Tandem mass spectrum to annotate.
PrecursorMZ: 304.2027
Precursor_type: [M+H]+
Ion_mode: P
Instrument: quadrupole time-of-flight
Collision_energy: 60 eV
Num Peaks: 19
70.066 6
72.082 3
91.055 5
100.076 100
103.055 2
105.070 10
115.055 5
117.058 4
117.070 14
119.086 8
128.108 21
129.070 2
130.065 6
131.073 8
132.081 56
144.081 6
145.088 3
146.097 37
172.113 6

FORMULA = C17H25N3O2
SMILES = NC(=O)C1c2ccccc2CCN1CCCN1CCOCC1
